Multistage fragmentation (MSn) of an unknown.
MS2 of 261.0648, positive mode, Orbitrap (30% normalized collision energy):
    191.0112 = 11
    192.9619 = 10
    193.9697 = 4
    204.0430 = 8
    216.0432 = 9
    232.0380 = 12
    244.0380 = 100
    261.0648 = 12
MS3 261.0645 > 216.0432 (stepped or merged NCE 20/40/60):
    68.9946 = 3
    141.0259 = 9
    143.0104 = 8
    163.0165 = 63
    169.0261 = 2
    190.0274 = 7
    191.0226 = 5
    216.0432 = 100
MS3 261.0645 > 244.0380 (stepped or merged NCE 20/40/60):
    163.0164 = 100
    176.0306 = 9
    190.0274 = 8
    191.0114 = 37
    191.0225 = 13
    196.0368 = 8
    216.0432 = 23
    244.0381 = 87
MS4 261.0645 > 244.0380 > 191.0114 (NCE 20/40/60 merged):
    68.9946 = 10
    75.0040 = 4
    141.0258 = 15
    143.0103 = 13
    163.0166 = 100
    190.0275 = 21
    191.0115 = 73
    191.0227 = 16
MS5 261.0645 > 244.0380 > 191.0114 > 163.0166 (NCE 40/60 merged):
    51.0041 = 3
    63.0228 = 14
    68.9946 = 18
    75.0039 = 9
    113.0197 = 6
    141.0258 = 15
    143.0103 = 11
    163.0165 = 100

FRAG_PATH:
C11H9F4N2O+ -(CH3NO)-> C10H6F4N+
C11H9F4N2O+ -(H3N)-> C11H6F4NO+
Adduct:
[M+H]+
Molecular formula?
C11H8F4N2O
Give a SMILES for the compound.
NCc1cc(-c2ccc(F)c(C(F)(F)F)c2)no1
